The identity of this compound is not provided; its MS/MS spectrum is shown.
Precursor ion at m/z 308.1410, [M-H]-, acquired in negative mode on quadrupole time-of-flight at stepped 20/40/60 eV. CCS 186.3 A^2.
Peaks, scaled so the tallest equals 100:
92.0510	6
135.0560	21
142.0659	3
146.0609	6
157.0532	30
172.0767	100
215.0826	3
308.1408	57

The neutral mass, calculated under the [M-H]- assumption, is 308.1410 + 1.0073 = 309.1483 Da.
Considering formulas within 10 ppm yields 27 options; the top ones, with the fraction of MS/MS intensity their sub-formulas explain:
C18H19N3O2 +1.8 ppm, 100%
C15H20FN3O3 -1.9 ppm, 100%
C13H20ClN7 +4.5 ppm, 100%
C18H19N3O2 and C13H20ClN7 explain the fragments about equally well. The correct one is C18H19N3O2 (+1.8 ppm, RDBE 11).
With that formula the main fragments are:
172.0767 C11H10NO-, loss of C7H8N2O
157.0532 C10H7NO-, loss of C8H11N2O
146.0609 C9H8NO-, loss of C9H10N2O
135.0560 C7H7N2O-, loss of C11H11NO
92.0510 C6H6N-, loss of C12H12N2O2
Give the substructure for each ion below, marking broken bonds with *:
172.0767 *C(C)c1ccc2c(c1)CC(=O)N2C
146.0609 *c1ccc2c(c1)CC(=O)N2C
135.0560 *NC(=O)c1ccc(C)nc1
92.0510 *c1ccc(C)nc1
Thus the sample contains 6-methyl-N-[1-(1-methyl-2-oxo-2,3-dihydro-1H-indol-5-yl)ethyl]pyridine-3-carboxamide (C18H19N3O2), drawn as O=C(NC(C)c1ccc2c(c1)CC(=O)N2C)c1ccc(C)nc1.
